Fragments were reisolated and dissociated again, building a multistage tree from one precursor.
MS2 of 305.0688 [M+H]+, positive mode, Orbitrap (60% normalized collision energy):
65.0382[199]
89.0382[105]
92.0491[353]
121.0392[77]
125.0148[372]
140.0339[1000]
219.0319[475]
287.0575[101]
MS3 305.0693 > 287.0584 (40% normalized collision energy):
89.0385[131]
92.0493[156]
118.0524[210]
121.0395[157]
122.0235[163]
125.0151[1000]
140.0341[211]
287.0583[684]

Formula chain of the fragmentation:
C15H14ClN2O3+ -(H2O)-> C15H12ClN2O2+
formula: C15H13ClN2O3
name: methyl 6-[(3-chloro-4-methylphenyl)carbamoyl]pyridine-2-carboxylate
smiles: COC(=O)c1cccc(C(=O)Nc2ccc(C)c(Cl)c2)n1
